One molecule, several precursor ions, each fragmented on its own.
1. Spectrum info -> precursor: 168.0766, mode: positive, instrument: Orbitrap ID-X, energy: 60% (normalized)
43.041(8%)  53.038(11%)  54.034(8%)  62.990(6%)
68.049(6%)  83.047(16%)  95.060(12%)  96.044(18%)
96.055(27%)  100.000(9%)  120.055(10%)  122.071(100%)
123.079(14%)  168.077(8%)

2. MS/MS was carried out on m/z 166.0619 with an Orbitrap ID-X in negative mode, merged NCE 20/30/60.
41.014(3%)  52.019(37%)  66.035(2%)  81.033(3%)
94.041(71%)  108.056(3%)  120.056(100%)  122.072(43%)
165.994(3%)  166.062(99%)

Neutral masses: 167.0693 from 168.0766 as [M+H]+; 167.0692 from 166.0619 as [M-H]-.
1. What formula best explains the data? C7H9N3O2
2. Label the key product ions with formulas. from the [M+H]+ precursor, 123.079 C6H9N3+, 122.071 C6H8N3+, 96.055 C4H6N3+, 95.060 C5H7N2+, 83.047 C3H5N3+
3. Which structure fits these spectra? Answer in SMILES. O=C(O)C1CCCc2ncnn21
